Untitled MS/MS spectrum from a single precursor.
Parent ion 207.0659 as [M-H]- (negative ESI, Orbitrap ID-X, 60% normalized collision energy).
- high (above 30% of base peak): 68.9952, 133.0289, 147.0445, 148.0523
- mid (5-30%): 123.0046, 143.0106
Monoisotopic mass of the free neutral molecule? 208.0736. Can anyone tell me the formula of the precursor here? C11H11O4-. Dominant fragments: 148.0523 C9H8O2-, 147.0445 C9H7O2-, 133.0289 C8H5O2-. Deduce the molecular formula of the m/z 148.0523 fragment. C9H8O2-. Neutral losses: C3H6O2 (C3H6O2 (methyl acetate or propionic acid)) to 133.0289. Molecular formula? C11H12O4. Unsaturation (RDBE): 6. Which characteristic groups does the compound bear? carboxylic acid; methoxy; benzene ring. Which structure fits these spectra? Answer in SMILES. COc1cccc2c1OCC(C(=O)O)C2.
